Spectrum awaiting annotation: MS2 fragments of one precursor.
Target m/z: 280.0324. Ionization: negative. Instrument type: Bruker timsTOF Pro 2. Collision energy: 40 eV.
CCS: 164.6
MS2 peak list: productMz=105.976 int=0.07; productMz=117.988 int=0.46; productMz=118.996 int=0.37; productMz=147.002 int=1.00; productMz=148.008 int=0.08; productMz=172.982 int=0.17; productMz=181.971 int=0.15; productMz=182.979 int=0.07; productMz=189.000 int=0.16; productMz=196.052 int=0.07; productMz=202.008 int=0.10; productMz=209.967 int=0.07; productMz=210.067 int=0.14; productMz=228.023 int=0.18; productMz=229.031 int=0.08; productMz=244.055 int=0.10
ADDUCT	[M-H]-
NEUTRAL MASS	281.0390
PRECURSOR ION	C12H11ClN3OS-
FRAGMENTS	244.055 C12H10N3OS-; 229.031 C11H7N3OS-; 228.023 C11H6N3OS-; 202.008 C9H4N3OS-; 189.000 C8H3N3OS-; 181.971 C7H3ClN2S-; 172.982 C8HN2OS-; 147.002 C7H3N2S-
NEUTRAL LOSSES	ClH (hydrogen chloride) to 244.055
FORMULA	C12H12ClN3OS
RDBE	8
GROUPS	amide; thiophene; pyrazole; aryl chloride
SMILES	CC1CC1NC(=O)c1c[nH]nc1-c1ccc(Cl)s1
